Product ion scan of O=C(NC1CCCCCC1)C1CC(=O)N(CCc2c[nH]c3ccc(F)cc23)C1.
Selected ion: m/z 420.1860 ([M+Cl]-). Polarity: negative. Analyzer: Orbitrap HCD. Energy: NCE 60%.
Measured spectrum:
intense (30-100%) | 194.118 [C11H16NO2-]
moderate (5-30%) | 41.998 [CNO-] 89.024 160.056 [C10H7FN-] 166.123 [C10H16NO-] 223.145 [C12H19N2O2-]
